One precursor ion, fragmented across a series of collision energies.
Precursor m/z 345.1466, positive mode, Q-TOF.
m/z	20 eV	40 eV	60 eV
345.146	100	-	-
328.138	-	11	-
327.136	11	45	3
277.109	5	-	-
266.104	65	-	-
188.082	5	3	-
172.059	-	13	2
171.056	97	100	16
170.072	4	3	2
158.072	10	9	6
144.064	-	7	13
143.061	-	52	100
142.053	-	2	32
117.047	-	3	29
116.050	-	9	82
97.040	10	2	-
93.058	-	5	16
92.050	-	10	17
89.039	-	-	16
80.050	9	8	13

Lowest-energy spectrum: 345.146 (C19H17N6O+) on top. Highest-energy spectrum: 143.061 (C9H7N2+) on top.
adduct: [M+H]+
formula: C19H16N6O
smiles: c1cnn(-c2cccc(C(=O)Nc3ccn(Cc4ccncc4)n3)c2)c1
